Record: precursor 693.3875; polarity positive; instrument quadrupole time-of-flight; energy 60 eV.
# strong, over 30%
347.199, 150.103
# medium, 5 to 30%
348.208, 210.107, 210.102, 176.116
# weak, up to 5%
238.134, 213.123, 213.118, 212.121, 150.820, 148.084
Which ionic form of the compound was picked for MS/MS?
[2M+H]+
Give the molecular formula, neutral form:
C20H22N6
Q: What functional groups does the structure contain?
benzene ring, pyrimidine
Candidate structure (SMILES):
Cc1ccc(N2CCCN(c3ccnc(-c4ccccc4)n3)CC2)nn1
